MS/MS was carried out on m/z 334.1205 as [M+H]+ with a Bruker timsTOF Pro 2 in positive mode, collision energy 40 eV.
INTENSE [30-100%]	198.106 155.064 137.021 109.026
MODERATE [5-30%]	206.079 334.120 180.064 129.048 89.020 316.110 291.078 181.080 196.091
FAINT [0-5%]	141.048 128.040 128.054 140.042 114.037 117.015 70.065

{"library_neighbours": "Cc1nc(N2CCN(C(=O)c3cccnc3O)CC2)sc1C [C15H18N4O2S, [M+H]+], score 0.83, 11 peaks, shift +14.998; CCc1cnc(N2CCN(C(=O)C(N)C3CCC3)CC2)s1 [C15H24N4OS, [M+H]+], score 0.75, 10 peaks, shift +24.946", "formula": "C14H18F3N3OS", "smiles": "C1CN(c2ncc(CC)s2)CCN1C(=O)C1CC1C(F)(F)F"}
